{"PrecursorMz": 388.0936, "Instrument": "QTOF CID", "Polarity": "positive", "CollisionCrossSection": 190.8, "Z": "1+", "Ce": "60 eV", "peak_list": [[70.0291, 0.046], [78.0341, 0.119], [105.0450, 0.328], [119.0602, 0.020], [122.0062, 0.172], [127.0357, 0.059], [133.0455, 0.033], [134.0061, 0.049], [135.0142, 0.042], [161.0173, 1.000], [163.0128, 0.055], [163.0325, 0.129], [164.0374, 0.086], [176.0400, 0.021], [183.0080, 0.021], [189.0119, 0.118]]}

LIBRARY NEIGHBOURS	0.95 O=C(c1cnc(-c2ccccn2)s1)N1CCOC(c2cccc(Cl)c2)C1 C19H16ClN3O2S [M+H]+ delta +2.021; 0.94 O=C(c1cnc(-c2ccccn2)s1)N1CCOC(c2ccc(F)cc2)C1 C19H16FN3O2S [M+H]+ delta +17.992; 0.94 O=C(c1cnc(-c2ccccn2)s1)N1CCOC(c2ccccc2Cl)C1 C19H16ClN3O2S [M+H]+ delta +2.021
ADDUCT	[M+H]+
CANDIDATE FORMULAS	C11H22N3O8PS (-0.5 ppm), C14H27ClNO3PS2 (+1.2 ppm), C19H15F2N3O2S (+2.6 ppm); 169 CHNOPSFCl formulas within 10 ppm
FORMULA	C19H15F2N3O2S
PRECURSOR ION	C19H16F2N3O2S+
FRAGMENTS	189.0119 C9H5N2OS+; 163.0325 C8H7N2S+; 161.0173 C8H5N2S+; 127.0357 C7H5F2+; 78.0341 C5H4N+; 70.0291 C3H4NO+
GROUPS	amide, benzene ring, pyridine, morpholine, thiazole, aryl fluoride
SMILES	N1(C(=O)c2cnc(-c3ccccn3)s2)CCOC(c2ccc(F)cc2F)C1
